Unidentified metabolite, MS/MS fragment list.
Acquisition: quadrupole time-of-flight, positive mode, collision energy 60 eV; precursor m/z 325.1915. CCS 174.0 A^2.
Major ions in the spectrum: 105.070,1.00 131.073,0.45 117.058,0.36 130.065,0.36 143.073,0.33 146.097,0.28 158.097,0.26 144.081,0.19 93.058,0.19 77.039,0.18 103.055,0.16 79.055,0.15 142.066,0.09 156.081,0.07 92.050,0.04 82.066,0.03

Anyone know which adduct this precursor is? [M+H]+. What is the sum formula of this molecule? C20H24N2O2. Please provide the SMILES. CC(C(=O)N1CCC(O)(Cc2ccccn2)CC1)c1ccccc1.
